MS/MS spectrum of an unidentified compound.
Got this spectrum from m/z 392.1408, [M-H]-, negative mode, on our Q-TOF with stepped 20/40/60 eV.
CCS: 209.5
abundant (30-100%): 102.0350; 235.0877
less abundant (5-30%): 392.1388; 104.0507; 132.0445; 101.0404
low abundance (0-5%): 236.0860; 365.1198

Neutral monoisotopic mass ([M-H]-): 392.1408 + 1.0073 = 393.1481 Da
formula_candidates=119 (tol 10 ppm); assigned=C25H19N3O2; error=+0.9 ppm; rdbe=18
Main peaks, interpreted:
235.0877 C15H11N2O-, loss of C10H7NO
101.0404 C8H5-, loss of C17H13N3O2
Which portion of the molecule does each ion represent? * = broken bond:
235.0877 *c1nn(Cc2ccccc2)c(=O)c2ccccc12
101.0404 *C#Cc1ccccc1
Our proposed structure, O=C(NCC#Cc1ccccc1)c1nn(Cc2ccccc2)c(=O)c2ccccc12, matches the formula C25H19N3O2.
